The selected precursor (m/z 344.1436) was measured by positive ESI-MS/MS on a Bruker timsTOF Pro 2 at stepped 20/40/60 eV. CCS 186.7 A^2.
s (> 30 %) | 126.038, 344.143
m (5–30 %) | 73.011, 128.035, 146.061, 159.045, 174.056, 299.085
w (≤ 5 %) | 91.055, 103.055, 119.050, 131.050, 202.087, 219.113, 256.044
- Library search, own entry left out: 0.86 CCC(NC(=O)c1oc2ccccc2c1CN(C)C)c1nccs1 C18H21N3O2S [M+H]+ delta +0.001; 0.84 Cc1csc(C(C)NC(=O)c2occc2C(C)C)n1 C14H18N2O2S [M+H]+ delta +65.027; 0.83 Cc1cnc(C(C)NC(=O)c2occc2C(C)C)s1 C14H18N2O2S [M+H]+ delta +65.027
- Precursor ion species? [M+H]+
- What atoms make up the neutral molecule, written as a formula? C18H21N3O2S
- Calculated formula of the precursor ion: C18H22N3O2S+
- Which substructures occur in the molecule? amide, tertiary amine, benzene ring, furan, thiazole
- Candidate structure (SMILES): Cc1csc(C(C)NC(=O)c2oc3ccccc3c2CN(C)C)n1
